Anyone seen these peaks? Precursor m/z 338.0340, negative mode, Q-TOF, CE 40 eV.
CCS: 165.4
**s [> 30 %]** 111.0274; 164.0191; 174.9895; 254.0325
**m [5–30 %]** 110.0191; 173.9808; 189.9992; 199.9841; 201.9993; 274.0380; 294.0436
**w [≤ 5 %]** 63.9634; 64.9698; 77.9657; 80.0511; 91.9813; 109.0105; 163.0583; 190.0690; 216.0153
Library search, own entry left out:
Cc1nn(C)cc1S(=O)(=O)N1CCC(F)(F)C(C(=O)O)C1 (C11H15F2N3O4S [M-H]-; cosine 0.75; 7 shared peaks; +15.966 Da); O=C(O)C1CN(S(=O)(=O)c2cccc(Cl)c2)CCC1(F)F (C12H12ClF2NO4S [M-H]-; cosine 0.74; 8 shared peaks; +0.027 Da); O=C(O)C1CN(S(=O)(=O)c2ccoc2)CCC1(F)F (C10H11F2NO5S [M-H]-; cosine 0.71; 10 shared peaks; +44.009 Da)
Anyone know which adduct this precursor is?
[M-H]-
Possible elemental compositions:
C12H15F2NO4S2 (+0.6 ppm), C11H15Cl2F4NO2 (-0.9 ppm), C10H14F5NO2S2 (+7.9 ppm); 104 CHNOPSFCl formulas within 10 ppm
Which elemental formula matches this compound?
C12H15F2NO4S2
Which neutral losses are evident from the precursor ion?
CO2 (carbon dioxide) to 294.0436
Putative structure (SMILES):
Cc1cc(C)c(S(=O)(=O)N2CCC(F)(F)C(C(=O)O)C2)s1
